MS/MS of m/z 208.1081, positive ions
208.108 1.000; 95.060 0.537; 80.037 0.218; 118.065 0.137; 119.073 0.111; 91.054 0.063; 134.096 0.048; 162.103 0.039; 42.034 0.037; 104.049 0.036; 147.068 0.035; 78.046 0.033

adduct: [M+H]+
neutral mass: 207.1008
formula: C10H13N3O2
precursor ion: C10H14N3O2+
neutral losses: CH2O2 (formic acid (or H2O + CO)) to 162.103
smiles: CN(C)c1cc(C(=O)O)nnc1C1CC1
instrument: Orbitrap ID-X
collision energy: stepped or merged NCE 20/45/60
